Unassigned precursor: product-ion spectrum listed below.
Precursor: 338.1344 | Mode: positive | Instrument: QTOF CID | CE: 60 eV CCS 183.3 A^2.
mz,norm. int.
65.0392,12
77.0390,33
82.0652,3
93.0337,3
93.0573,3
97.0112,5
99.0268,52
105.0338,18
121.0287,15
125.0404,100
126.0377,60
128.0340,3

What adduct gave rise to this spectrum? [M+H]+
Which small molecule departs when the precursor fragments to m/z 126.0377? C10H13FN2O2
Any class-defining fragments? 77.0390 = phenyl
Molecular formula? C16H20FN3O2S
Enter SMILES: n1cc(CC)sc1CNC(=O)NCc1ccc(OCC)c(F)c1
Name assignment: 1-[(4-ethoxy-3-fluorophenyl)methyl]-3-[(5-ethyl-1,3-thiazol-2-yl)methyl]urea
